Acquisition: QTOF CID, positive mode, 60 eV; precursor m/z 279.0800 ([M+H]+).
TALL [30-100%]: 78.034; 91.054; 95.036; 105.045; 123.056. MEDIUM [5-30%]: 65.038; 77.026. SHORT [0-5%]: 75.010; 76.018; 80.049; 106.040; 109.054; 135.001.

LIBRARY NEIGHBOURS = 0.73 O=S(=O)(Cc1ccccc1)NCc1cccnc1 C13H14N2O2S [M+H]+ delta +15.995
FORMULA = C13H14N2O3S
SMILES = O=S(=O)(Cc1ccccc1)NCc1ccnc(O)c1
